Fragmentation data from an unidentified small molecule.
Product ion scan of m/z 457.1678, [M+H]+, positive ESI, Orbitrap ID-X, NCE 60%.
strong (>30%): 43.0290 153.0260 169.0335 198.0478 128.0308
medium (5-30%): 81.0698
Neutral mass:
456.1609
Molecular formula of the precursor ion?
C23H23F2N4O4+
Label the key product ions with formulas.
198.0478 C8H6F2N3O+; 128.0308 C6H4F2N+; 43.0290 CH3N2+
m/z 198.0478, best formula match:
C8H6F2N3O+
Which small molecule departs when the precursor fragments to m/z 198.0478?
C15H17NO3
Neutral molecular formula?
C23H22F2N4O4
Calc. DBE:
14
Which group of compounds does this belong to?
Anilides
Functional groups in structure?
carboxylic acid, amide, aniline nitrogen, benzene ring, aryl fluoride
Structure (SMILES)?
O=C(O)CC1CCC(c2ccc(NC(=O)c3nnc(Nc4ccc(F)c(F)c4)o3)cc2)CC1
